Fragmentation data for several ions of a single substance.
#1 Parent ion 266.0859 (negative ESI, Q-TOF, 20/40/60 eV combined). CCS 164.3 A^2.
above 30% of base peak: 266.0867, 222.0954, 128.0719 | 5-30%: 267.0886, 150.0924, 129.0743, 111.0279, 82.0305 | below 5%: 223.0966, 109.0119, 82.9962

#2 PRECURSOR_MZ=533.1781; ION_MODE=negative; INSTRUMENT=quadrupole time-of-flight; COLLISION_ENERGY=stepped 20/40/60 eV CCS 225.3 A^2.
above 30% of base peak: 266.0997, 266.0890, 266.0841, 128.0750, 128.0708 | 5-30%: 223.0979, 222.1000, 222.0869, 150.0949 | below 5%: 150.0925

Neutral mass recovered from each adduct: 267.0932 from 266.0859 as [M-H]-; 267.0927 from 533.1781 as [2M-H]-.
Formula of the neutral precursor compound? C13H17NO3S
MS2 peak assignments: from the [M-H]- precursor, 222.0954 C12H16NOS-; 150.0924 C9H12NO-; 128.0719 C6H10NO2-; 111.0279 C6H7S-; 82.0305 C4H4NO-
Structure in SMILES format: O=C(O)C1CCCN(C(=O)CCc2cccs2)C1
